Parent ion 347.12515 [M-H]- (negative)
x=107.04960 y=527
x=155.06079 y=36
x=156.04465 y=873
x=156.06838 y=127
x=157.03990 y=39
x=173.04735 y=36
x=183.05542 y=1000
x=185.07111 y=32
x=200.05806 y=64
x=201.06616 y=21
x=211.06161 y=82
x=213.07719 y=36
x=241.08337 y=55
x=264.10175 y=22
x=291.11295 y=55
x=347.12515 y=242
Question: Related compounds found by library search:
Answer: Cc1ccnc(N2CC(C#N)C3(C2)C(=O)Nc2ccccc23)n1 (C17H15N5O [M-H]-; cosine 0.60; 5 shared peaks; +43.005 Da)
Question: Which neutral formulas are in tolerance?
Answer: C12H27Cl2FN4S (+1.9 ppm), C14H24ClF3O4 (+2.6 ppm), C18H16N6O2 (-3.0 ppm); 44 CHNOPSFCl formulas within 5 ppm
Question: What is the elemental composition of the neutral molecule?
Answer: C18H16N6O2
Question: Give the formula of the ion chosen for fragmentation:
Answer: C18H15N6O2-
Question: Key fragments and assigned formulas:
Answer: 211.06161 C11H7N4O-, 183.05542 C11H7N2O-, 156.06838 C10H8N2-, 156.04465 C10H6NO-, 107.04960 C7H7O-
Question: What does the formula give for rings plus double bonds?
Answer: 14
Question: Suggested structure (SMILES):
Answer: CC1=C(C(=O)OCc2ccccc2)C(c2ccccn2)n2nnnc2N1
Question: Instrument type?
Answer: Orbitrap ID-X
Question: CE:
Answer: NCE 30
